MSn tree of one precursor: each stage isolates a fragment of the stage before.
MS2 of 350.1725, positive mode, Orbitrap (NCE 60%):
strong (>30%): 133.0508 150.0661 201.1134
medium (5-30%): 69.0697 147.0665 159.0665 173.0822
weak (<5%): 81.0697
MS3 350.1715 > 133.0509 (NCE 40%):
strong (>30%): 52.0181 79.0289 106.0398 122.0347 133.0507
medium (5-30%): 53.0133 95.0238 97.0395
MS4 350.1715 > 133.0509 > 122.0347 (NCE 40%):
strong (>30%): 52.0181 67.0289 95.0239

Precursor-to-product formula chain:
C18H20N7O+ -(C12H15N3O)-> C6H5N4+
State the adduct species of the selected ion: [M+H]+
Which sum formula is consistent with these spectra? C18H19N7O
Any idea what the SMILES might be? Cc1cn2nc(OCC3CCN(c4nccc(C#N)n4)CC3)ccc2n1
